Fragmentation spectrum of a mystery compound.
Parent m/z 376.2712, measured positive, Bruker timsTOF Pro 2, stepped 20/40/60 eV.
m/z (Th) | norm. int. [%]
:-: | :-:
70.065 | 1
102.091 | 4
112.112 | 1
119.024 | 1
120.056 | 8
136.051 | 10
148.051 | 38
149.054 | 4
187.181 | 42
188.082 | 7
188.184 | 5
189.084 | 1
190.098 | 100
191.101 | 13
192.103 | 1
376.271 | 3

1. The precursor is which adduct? [M+H]+
2. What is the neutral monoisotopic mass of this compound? 375.2634
3. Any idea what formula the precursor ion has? C20H34N5O2+
4. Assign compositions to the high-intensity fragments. 190.098 C10H12N3O+; 188.082 C10H10N3O+; 187.181 C10H23N2O+; 148.051 C7H6N3O+; 136.051 C6H6N3O+; 120.056 C6H6N3+; 102.091 C5H12NO+
5. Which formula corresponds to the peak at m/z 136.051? C6H6N3O+
6. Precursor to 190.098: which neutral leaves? C10H22N2O
7. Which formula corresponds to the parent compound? C20H33N5O2
8. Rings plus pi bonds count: 7
9. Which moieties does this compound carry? methoxy; tertiary amine; aniline nitrogen; urea; pyridine; piperazine; pyrrolidine
10. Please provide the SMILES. CCCC1CN(C(=O)Nc2cccnc2N2CCCC2)CCN1CCOC
